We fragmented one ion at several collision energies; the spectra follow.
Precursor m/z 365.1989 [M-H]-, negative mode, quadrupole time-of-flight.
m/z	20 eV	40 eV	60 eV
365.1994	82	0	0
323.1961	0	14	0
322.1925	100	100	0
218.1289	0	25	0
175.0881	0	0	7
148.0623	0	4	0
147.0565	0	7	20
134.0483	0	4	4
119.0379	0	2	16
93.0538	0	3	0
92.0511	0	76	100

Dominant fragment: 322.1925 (C20H24N3O-) at low energy, 92.0511 (C6H6N-) at high energy.
What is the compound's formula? C21H26N4O2. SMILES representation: NC(=O)Nc1ccc(C(=O)NCC2CCN(CCc3ccccc3)C2)cc1.
